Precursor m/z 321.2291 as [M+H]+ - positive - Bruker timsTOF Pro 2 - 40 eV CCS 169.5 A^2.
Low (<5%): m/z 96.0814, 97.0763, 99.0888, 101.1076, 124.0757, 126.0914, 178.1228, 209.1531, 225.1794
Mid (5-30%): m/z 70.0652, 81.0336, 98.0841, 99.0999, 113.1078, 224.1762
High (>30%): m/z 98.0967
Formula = C17H28N4O2
Smiles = CN1CCN(CC2CCN(C(=O)NCc3ccoc3)CC2)CC1
